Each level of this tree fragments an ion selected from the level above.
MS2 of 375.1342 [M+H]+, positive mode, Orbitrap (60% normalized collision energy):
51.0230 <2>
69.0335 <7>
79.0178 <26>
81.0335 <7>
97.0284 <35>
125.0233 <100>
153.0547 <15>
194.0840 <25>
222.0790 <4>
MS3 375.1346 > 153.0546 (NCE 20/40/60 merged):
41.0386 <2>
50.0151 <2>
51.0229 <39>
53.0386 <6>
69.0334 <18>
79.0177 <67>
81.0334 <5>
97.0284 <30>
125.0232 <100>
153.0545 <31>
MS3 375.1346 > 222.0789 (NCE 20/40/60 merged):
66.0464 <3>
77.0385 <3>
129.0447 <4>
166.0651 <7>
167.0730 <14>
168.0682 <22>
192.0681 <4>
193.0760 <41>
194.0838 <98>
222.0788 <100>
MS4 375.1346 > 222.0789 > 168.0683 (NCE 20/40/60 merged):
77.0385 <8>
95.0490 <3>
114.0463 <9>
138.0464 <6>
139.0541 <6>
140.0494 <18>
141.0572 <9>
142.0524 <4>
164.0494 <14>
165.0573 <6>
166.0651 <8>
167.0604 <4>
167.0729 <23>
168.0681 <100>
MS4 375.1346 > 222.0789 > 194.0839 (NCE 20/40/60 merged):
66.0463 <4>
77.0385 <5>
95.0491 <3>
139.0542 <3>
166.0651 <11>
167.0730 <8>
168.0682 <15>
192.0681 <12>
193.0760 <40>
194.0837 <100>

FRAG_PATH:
C22H19N2O4+ -(C14H10N2O)-> C8H9O3+
C22H19N2O4+ -(C8H9O3)-> C14H10N2O+ -(C3H2O)-> C11H8N2+
C22H19N2O4+ -(C8H9O3)-> C14H10N2O+ -(CO)-> C13H10N2+
- Assigned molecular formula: C22H18N2O4
- Can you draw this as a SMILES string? CCOC(=O)c1ccc(COc2ccc(-c3cnc4ccccc4n3)cc2)o1
- Compound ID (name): ethyl 5-{[4-(2-quinoxalinyl)phenoxy]methyl}-2-furoate
